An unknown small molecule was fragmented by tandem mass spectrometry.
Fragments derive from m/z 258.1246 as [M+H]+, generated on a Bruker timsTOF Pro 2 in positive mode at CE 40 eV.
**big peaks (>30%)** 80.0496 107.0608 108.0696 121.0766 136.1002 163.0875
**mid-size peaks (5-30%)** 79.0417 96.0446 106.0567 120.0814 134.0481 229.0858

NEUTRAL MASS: 257.1164
PRECURSOR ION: C14H16N3O2+
FRAGMENTS: 121.0766 C7H9N2+, 108.0696 C6H8N2+, 107.0608 C6H7N2+
FORMULA: C14H15N3O2
RDBE: 9
GROUPS: amide, phenol, pyridine
SMILES: CCC(NC(=O)c1ncccc1O)c1ccncc1
